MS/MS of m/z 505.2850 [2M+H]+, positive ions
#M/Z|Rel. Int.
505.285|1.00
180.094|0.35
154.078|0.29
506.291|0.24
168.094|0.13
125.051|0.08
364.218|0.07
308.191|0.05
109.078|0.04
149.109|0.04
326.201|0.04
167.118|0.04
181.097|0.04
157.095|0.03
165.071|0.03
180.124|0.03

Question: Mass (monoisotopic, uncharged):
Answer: 252.1386
Question: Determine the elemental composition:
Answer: C12H17FN4O
Question: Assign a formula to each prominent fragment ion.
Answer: 168.094 C8H11FN3+, 154.078 C7H9FN3+, 125.051 C6H6FN2+
Question: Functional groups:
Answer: secondary amine; pyrimidine; aryl fluoride
Question: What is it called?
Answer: 1-(6-ethyl-5-fluoropyrimidin-4-yl)-N-(oxetan-3-yl)azetidin-3-amine
Question: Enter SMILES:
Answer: CCc1ncnc(N2CC(NC3COC3)C2)c1F
Question: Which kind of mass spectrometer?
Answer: Bruker timsTOF Pro 2
Question: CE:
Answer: 20/40/60 eV combined
Question: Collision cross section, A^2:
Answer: 230.2
